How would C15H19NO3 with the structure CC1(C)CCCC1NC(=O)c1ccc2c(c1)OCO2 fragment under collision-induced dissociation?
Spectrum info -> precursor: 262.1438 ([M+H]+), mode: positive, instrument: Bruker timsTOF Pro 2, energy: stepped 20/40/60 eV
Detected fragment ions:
77.040 39 C6H5+
93.035 184 C6H5O+
95.050 91 C6H7O+
97.102 62 C7H13+
121.029 58 C7H5O2+
123.045 265 C7H7O2+
149.024 214 C8H5O3+
166.051 795 C8H8NO3+
262.145 999 C15H20NO3+
Ion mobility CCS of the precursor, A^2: 163.0
